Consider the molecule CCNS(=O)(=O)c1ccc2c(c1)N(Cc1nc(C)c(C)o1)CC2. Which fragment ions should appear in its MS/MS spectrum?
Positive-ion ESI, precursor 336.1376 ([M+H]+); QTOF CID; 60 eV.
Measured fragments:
69.034	10
103.054	6
110.061	100
115.055	4
117.058	9
118.065	10
129.058	5
130.065	38
131.073	56
142.065	5
143.073	11
157.080	7
158.092	6
183.092	12
184.100	4
239.085	7
CCS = 175.0
